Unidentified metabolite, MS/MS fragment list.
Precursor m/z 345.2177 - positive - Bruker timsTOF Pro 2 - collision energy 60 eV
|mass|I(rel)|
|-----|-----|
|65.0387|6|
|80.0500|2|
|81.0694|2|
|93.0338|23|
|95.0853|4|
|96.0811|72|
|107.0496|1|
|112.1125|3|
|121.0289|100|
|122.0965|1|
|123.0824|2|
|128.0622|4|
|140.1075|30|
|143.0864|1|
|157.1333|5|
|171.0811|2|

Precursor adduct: [M+H]+. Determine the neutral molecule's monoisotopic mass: 344.2100. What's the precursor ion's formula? C20H29N2O3+. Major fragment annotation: 157.1333 C8H17N2O+; 140.1075 C8H14NO+; 128.0622 C10H8+; 121.0289 C7H5O2+; 96.0811 C6H10N+; 95.0853 C7H11+; 93.0338 C6H5O+; 65.0387 C5H5+. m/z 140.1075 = C8H14NO+. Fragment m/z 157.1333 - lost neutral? C12H12O2. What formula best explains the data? C20H28N2O3. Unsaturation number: 8. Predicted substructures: amide; benzene ring; piperidine. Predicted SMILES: NC(=O)CCC1CCCN(C(=O)c2ccccc2OC2CCCC2)C1.
